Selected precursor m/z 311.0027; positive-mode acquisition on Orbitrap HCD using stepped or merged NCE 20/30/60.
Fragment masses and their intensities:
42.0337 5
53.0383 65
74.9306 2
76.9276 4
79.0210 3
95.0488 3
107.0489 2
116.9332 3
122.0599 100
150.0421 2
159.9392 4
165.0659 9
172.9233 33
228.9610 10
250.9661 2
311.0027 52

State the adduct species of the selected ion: [M+H]+. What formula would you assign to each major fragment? 172.9233 C5H2BrO2+, 122.0599 C7H8NO+, 53.0383 C4H5+. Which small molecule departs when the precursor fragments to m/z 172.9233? C7H10N2O. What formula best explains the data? C12H11BrN2O3. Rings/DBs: 8. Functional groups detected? amide; furan; aryl bromide. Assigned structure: CC(=NNC(=O)c1ccc(Br)o1)c1ccc(C)o1.
